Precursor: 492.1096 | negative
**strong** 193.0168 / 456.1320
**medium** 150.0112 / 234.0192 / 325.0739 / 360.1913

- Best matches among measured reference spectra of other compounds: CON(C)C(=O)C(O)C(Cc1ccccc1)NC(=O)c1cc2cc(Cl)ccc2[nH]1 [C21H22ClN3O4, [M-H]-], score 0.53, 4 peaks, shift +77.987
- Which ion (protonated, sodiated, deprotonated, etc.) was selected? [M+Cl]-
- What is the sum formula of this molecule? C23H24ClN3O5
- Determine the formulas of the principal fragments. 456.1320 C23H23ClN3O5-; 193.0168 C9H6ClN2O-; 150.0112 C8H5ClN-
- Molecule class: Organoheterocyclic compounds > Indoles and derivatives > Indolecarboxylic acids and derivatives
- Compound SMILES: O=C(NC(Cc1ccccc1)C(O)C(=O)N1CC(O)C(O)C1)c1cc2cc(Cl)ccc2[nH]1
- What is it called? Ingliforib
- Instrument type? Orbitrap ID-X, MSn scans merged into one pseudo-MS2
- Energy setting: merged NCE 15/20/40/60
